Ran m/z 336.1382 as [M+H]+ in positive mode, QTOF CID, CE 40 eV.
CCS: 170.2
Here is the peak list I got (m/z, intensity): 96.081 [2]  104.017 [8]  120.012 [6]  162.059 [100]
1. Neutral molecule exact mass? 335.1304
2. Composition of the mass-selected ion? C16H22N3O3S+
3. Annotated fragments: 162.059 C6H12NO2S+; 120.012 C3H6NO2S+; 104.017 C3H6NOS+
4. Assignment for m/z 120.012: C3H6NO2S+
5. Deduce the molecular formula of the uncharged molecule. C16H21N3O3S
6. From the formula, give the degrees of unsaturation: 8
7. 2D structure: CC1CS(=O)(=O)CCN1Cc1nc(CCc2ccccc2)no1
8. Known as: 3-methyl-4-{[3-(2-phenylethyl)-1,2,4-oxadiazol-5-yl]methyl}-1lambda6-thiomorpholine-1,1-dione
